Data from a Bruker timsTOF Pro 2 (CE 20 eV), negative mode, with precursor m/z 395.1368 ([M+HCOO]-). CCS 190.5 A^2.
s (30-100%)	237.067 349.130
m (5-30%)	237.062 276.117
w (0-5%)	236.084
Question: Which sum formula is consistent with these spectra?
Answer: C19H18N4O3
Question: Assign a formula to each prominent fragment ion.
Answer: 349.130 C19H17N4O3-, 236.084 C14H10N3O-
Question: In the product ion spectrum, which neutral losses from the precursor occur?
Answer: CH2O2 (formic acid from the adduct) to 349.130
Question: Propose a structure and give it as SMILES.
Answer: NC(=O)C1COCCN1C(=O)c1ccc(-n2cnc3ccccc32)cc1
Question: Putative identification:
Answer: 4-[4-(1H-1,3-benzodiazol-1-yl)benzoyl]morpholine-3-carboxamide
